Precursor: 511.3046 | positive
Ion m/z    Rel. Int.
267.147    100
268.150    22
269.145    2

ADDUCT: [2M+Na]+
FORMULA: C15H20N2O
FRAGMENTS: 267.147 C15H20N2NaO+
INSTRUMENT: Bruker timsTOF Pro 2
COLLISION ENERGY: 20 eV
CCS: 238.6
